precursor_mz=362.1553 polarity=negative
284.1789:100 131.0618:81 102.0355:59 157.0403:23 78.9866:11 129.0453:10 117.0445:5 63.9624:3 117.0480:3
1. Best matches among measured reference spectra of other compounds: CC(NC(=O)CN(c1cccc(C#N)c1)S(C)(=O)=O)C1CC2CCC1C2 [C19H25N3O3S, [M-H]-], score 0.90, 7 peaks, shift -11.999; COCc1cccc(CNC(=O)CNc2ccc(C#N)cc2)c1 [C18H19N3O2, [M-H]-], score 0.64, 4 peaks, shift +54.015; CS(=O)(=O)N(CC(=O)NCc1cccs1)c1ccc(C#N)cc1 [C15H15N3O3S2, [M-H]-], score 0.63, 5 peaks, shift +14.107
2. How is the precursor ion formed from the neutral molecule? [M-H]-
3. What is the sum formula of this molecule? C18H25N3O3S
4. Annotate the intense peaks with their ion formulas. 284.1789 C17H22N3O-, 157.0403 C9H5N2O-, 131.0618 C8H7N2-, 102.0355 C7H4N-, 78.9866 CH3O2S-
5. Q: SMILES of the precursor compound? CS(=O)(=O)N(CC(=O)NC1CCCCCCC1)c1cccc(C#N)c1
6. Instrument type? Bruker timsTOF Pro 2
7. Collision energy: 40 eV
8. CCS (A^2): 197.6
